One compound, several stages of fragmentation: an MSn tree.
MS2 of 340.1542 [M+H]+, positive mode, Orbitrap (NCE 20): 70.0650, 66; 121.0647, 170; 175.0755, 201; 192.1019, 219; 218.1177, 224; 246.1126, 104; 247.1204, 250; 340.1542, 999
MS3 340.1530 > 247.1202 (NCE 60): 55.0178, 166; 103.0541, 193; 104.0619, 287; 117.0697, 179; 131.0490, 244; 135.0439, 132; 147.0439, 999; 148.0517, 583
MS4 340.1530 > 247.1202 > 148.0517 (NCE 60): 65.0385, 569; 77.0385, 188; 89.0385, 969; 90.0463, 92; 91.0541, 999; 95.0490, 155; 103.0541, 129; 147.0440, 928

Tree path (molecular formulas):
C20H22NO4+ -(C6H5O)-> C14H17NO3+ -(C5H9NO)-> C9H8O2+
{"formula": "C20H21NO4", "smiles": "CC(Oc1ccccc1)C(=O)N1CCC(c2ccc3c(c2)OCO3)C1"}
